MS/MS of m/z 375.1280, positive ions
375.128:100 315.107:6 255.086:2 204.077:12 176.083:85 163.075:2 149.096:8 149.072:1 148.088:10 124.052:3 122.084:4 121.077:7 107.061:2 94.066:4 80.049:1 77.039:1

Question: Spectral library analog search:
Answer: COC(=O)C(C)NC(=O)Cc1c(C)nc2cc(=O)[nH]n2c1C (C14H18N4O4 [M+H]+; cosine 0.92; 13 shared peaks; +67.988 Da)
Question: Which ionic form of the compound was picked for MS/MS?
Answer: [M+H]+
Question: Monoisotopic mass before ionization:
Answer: 374.1202
Question: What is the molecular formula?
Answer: C15H17F3N4O4
Question: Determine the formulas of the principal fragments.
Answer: 315.107 C13H14F3N4O2+, 204.077 C10H10N3O2+
Question: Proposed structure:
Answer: COC(=O)C(CC(F)(F)F)NC(=O)Cc1c(C)nc2cc(=O)[nH]n2c1C
Question: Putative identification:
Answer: methyl 2-(2-{5,7-dimethyl-2-oxo-1H,2H-pyrazolo[1,5-a]pyrimidin-6-yl}acetamido)-4,4,4-trifluorobutanoate
Question: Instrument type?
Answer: Bruker timsTOF Pro 2
Question: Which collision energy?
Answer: 20/40/60 eV combined
Question: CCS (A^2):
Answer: 184.6
